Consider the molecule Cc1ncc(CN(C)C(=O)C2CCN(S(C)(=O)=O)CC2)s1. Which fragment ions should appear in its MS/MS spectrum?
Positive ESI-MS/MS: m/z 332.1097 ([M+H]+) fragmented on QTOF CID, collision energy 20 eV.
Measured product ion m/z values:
Peak;m/z (Th);Int.
1;332.1106;0.56
2;221.0960;0.16
3;219.0806;0.06
4;190.0538;0.11
5;162.0590;0.08
6;112.0223;1.00
CCS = 163.3
